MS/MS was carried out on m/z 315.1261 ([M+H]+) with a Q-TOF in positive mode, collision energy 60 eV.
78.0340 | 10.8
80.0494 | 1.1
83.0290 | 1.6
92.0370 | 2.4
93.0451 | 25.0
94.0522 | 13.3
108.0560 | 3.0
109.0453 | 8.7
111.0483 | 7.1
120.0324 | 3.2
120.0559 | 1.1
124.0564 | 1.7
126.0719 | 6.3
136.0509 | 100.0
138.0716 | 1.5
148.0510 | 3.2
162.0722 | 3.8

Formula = C16H15FN4O2
Fragments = 136.0509 C6H6N3O+; 111.0483 C6H6FN+; 109.0453 C7H6F+
Diagnostic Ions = 109.0453 = fluorobenzyl
Rdbe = 11
Groups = amide, benzene ring, pyridine, aryl fluoride
Smiles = c1c(NC(=O)CCn2nc3ccccn3c2=O)ccc(C)c1F
